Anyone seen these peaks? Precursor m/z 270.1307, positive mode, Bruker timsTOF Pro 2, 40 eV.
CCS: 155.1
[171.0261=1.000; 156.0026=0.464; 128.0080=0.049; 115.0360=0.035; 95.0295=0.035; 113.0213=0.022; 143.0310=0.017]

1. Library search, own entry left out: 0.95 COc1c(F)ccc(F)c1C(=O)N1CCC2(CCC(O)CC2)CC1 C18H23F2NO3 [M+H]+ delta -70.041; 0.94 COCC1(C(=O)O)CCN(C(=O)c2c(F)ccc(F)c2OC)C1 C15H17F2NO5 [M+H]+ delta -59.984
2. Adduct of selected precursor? [M+H-H2O]+
3. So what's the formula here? C14H19F2NO3
4. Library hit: 3,6-difluoro-N-(3-hydroxy-4-methylpentyl)-2-methoxybenzamide
5. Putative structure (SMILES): COc1c(F)ccc(F)c1C(=O)NCCC(O)C(C)C
